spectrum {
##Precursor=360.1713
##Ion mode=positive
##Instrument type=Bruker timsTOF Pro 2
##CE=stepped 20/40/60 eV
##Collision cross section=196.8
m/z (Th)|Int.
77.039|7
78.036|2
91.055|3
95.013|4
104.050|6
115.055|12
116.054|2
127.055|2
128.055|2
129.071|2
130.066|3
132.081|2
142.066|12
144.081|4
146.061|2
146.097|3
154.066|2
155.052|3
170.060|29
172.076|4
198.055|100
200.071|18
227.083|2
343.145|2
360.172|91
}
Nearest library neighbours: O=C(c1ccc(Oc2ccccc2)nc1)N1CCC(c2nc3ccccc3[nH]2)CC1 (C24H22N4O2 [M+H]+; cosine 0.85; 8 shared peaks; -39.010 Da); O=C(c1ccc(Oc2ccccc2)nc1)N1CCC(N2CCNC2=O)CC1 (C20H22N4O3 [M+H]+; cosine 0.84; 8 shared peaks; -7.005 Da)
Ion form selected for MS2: [M+H]+
Neutral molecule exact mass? 359.1634
Predicted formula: C22H21N3O2
Which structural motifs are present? amide, primary amine, benzene ring, pyridine, pyrrolidine
Top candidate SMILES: c1ccccc1C1CN(C(=O)c2ccc(Oc3ccccc3)nc2)CC1N
